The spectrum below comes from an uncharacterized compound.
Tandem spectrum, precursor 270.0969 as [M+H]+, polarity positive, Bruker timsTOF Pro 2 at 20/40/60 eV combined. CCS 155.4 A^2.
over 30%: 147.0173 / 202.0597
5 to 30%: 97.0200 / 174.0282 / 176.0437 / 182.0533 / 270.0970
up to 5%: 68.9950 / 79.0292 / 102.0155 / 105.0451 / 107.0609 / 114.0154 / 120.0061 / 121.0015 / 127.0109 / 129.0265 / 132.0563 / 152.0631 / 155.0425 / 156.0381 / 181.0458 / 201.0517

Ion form [M+H]+; neutral M computed as 270.0969 - 1.0073 = 269.0896.
Accurate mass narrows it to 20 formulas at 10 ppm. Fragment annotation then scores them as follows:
C8H11F4N5O -1.3 ppm, 43%
C6H16FN7S2 +1.3 ppm, 79%
C7H16ClN5O4 +2.0 ppm, 47%
C11H10F3N5 +2.9 ppm, 99%
C8H14F3N5S -9.6 ppm, 43%
Second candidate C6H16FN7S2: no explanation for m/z 68.9950. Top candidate C11H10F3N5: CF3+.
Top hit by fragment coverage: C11H10F3N5 [+2.9 ppm, RDBE 8]
Top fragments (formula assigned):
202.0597 C8H7F3N3+, loss of C3H4N2
182.0533 C8H6F2N3+, loss of C3H5FN2
176.0437 C6H5F3N3+, loss of C5H6N2
174.0282 C6H3F3N3+, loss of C5H8N2
147.0173 C5H2F3N2+, loss of C6H9N3
The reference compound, C1C(n2cccn2)CN1c1nccc(C(F)(F)F)n1, has the formula C11H10F3N5.
